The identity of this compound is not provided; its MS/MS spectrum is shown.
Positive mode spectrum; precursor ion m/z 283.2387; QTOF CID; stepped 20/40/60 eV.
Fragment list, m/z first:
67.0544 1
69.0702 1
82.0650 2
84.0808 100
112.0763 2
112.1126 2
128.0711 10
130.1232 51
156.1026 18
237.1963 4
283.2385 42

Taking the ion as [M+H]+, the neutral mass is 283.2387 - 1.0073 = 282.2314 Da.
2 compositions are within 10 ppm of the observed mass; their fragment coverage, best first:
C16H30N2O2 +2.5 ppm, 100%
C9H27FN8O +7.9 ppm, 29%
In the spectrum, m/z 156.1026 is attributed to C8H14NO2+ from C16H30N2O2, which C9H27FN8O cannot reproduce.
Top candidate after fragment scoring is C16H30N2O2 at +2.5 ppm with RDBE 3.
Peak-by-peak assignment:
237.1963 C14H25N2O+, loss of ethanol (C2H6O)
156.1026 C8H14NO2+, loss of C8H17N
130.1232 C7H16NO+, loss of C9H15NO
128.0711 C6H10NO2+, loss of C10H21N
84.0808 C5H10N+, loss of C11H21NO2; tetrahydropyridinium (piperidine type)
Substructure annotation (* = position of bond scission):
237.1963 *C1CCCN(C(=O)NCC2CCCC(C)C2)C1
156.1026 *C(=O)N1CCCC(OCC)C1
130.1232 *N1CCCC(OCC)C1
128.0711 *OC1CCCN(C(*)=O)C1
It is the C16H30N2O2 compound drawn as CCOC1CCCN(C(=O)NCC2CCCC(C)C2)C1.
